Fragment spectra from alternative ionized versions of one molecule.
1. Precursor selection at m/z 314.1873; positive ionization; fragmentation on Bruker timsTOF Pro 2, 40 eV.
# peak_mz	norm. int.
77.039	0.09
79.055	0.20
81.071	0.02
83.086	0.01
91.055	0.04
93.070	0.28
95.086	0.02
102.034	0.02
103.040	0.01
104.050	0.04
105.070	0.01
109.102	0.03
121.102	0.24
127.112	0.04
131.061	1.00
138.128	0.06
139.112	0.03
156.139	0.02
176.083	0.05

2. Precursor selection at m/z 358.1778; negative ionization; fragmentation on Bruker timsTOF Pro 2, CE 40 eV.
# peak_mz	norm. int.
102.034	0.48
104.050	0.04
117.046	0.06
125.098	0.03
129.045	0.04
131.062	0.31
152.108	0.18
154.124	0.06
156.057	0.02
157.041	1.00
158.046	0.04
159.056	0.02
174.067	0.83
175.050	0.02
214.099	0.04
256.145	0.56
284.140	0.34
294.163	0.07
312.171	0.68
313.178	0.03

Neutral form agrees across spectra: 313.1800 from 314.1873 as [M+H]+, 313.1796 from 358.1778 as [M+HCOO]-.
Formula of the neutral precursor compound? C18H23N3O2
Assign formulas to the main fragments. from the [M+HCOO]- precursor, 312.171 C18H22N3O2-; 256.145 C15H18N3O-; 174.067 C9H8N3O-; 157.041 C9H5N2O-; 102.034 C7H4N-
Which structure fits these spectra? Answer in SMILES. N#Cc1ccc(NCC(=O)N2CCC(O)C23CCCCC3)cc1
